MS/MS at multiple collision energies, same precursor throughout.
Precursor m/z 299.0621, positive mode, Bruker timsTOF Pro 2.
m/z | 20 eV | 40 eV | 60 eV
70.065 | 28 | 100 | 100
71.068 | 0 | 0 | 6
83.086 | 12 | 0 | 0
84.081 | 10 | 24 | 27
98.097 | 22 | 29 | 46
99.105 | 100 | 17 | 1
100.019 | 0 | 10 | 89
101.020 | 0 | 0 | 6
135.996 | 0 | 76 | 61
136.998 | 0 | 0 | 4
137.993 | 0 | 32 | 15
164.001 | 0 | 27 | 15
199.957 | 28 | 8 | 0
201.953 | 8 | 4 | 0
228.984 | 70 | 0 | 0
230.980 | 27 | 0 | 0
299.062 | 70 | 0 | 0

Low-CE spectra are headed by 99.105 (C6H13N+); high-CE spectra are headed by 70.065 (C4H8N+).
{"adduct": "[M+H]+", "fragments": "228.984 C8H6ClN2O2S+; 199.957 C7H3ClNO2S+; 135.996 C7H3ClN+; 100.019 C7H2N+; 99.105 C6H13N+; 98.097 C6H12N+; 84.081 C5H10N+; 83.086 C6H11+", "formula": "C13H15ClN2O2S", "smiles": "N#Cc1ccc(S(=O)(=O)N2CCCCCC2)cc1Cl"}
